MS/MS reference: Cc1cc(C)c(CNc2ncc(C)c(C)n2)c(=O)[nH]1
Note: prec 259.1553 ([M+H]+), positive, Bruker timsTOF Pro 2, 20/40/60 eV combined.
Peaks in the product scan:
# +++, > 30 %
136.0766 [C8H10NO+]
# ++, 5–30 %
124.0876 [C6H10N3+], 108.0814 [C7H10N+], 93.0580 [C6H7N+]
# +, ≤ 5 %
107.0712 [C7H9N+], 92.0501 [C6H6N+], 80.0505 [C5H6N+]
